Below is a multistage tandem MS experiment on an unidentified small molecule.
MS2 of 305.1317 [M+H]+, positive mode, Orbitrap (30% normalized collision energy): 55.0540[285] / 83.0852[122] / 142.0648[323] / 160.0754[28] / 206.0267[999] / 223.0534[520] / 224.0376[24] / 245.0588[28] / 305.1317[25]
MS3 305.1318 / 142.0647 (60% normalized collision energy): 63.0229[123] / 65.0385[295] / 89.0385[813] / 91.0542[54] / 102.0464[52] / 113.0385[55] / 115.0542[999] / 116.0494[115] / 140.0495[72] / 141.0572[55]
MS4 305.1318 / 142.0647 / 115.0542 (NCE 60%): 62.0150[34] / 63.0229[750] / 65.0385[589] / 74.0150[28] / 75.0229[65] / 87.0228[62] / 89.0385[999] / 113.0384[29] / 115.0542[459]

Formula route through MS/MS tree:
C16H21N2O2S+, minus C6H13NO2S gives C10H8N+, minus CHN gives C9H7+
{"formula": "C16H20N2O2S", "smiles": "C1CCC1C(C)NS(=O)(=O)c1cccc2ccc(C)nc12"}
